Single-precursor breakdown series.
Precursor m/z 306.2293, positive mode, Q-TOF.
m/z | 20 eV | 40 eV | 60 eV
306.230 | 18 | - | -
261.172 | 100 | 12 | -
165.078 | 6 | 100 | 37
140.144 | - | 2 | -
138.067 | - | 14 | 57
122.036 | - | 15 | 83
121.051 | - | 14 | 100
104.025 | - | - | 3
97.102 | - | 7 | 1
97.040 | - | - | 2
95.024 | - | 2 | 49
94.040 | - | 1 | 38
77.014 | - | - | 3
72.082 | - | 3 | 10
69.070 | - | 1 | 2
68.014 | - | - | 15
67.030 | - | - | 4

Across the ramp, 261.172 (C14H21N4O+) is the base peak at the low end and 121.051 (C5H5N4+) at the high end.
1. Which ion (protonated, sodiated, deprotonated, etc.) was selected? [M+H]+
2. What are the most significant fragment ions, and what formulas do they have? 261.172 C14H21N4O+, 165.078 C7H9N4O+, 122.036 C5H4N3O+, 121.051 C5H5N4+, 94.040 C4H4N3+
3. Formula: C16H27N5O
4. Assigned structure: CN(C)CCN(CC1CCCCC1)C(=O)c1cncnc1N
